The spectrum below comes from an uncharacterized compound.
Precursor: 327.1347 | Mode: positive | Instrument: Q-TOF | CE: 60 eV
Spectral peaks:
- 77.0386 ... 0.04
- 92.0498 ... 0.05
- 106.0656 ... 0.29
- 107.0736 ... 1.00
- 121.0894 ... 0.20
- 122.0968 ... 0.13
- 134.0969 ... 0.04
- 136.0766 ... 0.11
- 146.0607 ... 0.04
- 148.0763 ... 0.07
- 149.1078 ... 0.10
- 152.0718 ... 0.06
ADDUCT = [M+H]+
NEUTRAL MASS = 326.1267
PRECURSOR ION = C18H19N2O4+
FRAGMENTS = 121.0894 C8H11N+, 107.0736 C7H9N+, 106.0656 C7H8N+
DIAGNOSTIC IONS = 77.0386 = phenyl
FORMULA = C18H18N2O4
SMILES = Cc1cc(C(=O)N2CCOc3ccccc3C2C(=O)O)cc(C)n1
NAME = 4-(2,6-dimethylpyridine-4-carbonyl)-2,3,4,5-tetrahydro-1,4-benzoxazepine-5-carboxylic acid
